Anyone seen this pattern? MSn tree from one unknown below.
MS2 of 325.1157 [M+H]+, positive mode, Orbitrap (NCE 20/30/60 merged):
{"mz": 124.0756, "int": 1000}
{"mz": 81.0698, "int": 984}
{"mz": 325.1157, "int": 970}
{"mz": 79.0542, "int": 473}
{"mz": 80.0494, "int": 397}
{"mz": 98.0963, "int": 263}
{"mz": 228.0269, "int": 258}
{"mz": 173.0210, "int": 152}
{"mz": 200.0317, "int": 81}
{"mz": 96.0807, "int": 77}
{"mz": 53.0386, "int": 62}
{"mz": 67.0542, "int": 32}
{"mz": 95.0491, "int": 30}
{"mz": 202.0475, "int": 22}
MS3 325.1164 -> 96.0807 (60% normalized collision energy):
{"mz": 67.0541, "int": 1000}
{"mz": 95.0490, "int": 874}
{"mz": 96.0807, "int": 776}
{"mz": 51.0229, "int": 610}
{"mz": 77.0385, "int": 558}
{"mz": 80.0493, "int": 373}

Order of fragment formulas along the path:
C16H16F3N2O2+ -(C10H6F3NO2)-> C6H10N+
FORMULA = C16H15F3N2O2
SMILES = O=C(c1cc2ccc(OC(F)(F)F)cc2[nH]1)N1CC2CCC1C2
